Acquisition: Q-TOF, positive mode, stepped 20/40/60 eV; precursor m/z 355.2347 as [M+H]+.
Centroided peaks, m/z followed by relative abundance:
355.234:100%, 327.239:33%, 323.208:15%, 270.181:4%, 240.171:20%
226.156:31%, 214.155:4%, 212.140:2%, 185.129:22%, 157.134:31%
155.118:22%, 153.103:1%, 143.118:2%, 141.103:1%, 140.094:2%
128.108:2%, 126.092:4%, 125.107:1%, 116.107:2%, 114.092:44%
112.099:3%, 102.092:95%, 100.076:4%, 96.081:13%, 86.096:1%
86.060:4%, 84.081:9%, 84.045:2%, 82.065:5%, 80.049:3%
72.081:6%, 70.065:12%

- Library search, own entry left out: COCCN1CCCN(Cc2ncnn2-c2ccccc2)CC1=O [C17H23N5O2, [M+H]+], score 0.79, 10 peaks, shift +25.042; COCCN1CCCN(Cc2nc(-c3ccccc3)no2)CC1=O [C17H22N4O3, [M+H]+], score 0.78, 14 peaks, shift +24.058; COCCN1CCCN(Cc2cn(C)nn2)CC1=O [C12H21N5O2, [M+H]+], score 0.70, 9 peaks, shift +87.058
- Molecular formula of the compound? C17H30N4O4
- NEUTRAL_LOSSES: CO (carbon monoxide) to 327.239
- Which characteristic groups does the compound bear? amide; lactam; methoxy; tertiary amine; piperidine
- Structure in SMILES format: COCCN1CCCN(CC(=O)N2CCCC(NC(C)=O)C2)CC1=O
